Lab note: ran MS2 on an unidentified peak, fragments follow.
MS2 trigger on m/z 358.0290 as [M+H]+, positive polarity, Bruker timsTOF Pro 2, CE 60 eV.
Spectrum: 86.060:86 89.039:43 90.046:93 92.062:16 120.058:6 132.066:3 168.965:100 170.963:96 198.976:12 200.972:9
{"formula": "C14H16BrNO5", "smiles": "COc1ccc(Br)cc1CC(=O)N1CCOCC1C(=O)O"}
